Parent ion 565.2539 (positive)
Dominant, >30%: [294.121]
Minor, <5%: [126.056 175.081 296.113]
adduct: [2M+Na]+
formula: C15H17N3O2
fragments: 294.121 C15H17N3NaO2+
smiles: O=C(CCCc1nnc(-c2ccccc2)o1)N1CCC1
instrument: Bruker timsTOF Pro 2
collision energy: 60 eV
ccs: 234.9
